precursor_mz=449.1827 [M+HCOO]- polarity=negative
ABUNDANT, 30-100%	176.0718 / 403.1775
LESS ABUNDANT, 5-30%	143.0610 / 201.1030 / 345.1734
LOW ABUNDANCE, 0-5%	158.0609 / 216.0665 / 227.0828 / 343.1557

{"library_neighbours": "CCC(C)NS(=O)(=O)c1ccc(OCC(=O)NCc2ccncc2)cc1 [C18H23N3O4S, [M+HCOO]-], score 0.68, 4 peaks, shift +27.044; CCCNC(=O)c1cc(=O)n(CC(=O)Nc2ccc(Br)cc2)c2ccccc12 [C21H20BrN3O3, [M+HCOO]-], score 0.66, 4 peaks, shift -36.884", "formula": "C23H24N4O3", "fragments": "403.1775 C23H23N4O3-, 345.1734 C21H21N4O-, 201.1030 C12H13N2O-, 176.0718 C10H10NO2-, 143.0610 C9H7N2-", "name": "N-{1-[4-(1H-imidazol-1-yl)phenyl]ethyl}-2-[3-(2-oxopyrrolidin-1-yl)phenoxy]acetamide", "smiles": "C(Oc1cccc(N2CCCC2=O)c1)C(=O)NC(C)c1ccc(-n2ccnc2)cc1", "instrument": "Bruker timsTOF Pro 2", "collision_energy": "20/40/60 eV combined", "ccs": "203.2"}
